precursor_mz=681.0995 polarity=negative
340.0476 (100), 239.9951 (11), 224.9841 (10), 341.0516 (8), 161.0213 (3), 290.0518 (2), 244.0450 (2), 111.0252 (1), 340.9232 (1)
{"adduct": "[2M-H]-", "formula": "C12H14F3NO5S", "smiles": "CC(C)C(NS(=O)(=O)c1cc(F)ccc1OC(F)F)C(=O)O", "name": "(2R)-2-[2-(difluoromethoxy)-5-fluorobenzenesulfonamido]-3-methylbutanoic acid", "instrument": "Bruker timsTOF Pro 2", "collision_energy": "40 eV", "ccs": "223.6"}
